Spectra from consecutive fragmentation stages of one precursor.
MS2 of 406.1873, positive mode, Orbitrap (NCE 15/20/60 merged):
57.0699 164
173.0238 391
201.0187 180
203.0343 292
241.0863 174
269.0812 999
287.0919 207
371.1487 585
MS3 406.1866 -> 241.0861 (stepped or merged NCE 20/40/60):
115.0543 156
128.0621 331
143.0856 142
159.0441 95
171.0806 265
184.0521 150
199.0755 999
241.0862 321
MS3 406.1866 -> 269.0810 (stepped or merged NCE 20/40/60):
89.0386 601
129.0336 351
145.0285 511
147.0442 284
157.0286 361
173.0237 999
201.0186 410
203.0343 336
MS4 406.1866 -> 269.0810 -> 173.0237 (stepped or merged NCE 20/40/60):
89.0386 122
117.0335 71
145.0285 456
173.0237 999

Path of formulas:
C21H28NO7+ -(C6H15NO4)-> C15H13O3+
C21H28NO7+ -(C5H15NO3)-> C16H13O4+ -(C6H8O)-> C10H5O3+
Q: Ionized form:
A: [M+NH4]+
Q: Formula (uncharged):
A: C21H24O7
Q: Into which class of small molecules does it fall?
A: Phenylpropanoids and polyketides > Coumarins and derivatives > Furanocoumarins
Q: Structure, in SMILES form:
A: CC(C)CC(=O)OC(COc1c2occc2cc2ccc(=O)oc12)C(C)(C)O
Q: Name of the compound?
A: Heraclenol 2'-O-isovalerate
